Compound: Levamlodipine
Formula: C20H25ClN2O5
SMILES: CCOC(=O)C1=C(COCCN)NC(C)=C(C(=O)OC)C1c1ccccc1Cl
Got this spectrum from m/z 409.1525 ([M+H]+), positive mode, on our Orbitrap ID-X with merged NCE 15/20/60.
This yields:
238.063/1.00 C12H13ClNO2+
294.089/0.43 C15H17ClNO3+
149.015/0.13
165.010/0.12
170.060/0.10 C11H8NO+
137.015/0.09
142.065/0.09 C10H8N+
206.037/0.09 C11H9ClNO+
44.049/0.08 C2H6N+
176.034/0.07
208.060/0.06 C10H10NO4+
178.042/0.06 C10H9ClN+
220.052/0.05 C12H11ClNO+
143.073/0.05 C10H9N+
377.126/0.05 C19H22ClN2O4+
232.052/0.04 C13H11ClNO+
248.047/0.03 C13H11ClNO2+
260.047/0.03 C14H11ClNO2+
115.054/0.03
184.076/0.02 C12H10NO+
